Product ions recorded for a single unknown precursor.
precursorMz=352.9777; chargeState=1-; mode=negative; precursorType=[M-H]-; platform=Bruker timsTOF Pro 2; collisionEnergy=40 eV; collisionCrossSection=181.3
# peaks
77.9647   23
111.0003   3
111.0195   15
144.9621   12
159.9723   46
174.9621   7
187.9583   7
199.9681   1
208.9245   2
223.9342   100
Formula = C11H12Cl2N2O5S
Smiles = C(NC(=O)CNS(=O)(=O)c1cccc(Cl)c1Cl)C(=O)OC
